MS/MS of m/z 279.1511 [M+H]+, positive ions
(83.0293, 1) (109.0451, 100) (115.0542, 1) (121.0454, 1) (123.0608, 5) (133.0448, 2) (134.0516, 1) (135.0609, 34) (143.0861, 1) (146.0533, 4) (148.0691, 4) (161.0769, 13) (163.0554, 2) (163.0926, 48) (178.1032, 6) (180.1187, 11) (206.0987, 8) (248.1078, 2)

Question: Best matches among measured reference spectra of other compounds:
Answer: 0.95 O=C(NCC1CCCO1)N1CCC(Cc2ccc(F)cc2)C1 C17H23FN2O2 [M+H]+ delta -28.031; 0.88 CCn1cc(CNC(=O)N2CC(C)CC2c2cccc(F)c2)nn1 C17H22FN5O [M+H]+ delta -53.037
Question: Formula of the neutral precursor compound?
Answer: C15H19FN2O2
Question: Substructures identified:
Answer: amide, benzene ring, pyrrolidine, aryl fluoride
Question: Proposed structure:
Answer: CNC(=O)CC(=O)N1CCC(Cc2ccc(F)cc2)C1
Question: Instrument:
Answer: Bruker timsTOF Pro 2
Question: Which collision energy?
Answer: 40 eV
Question: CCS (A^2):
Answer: 157.5
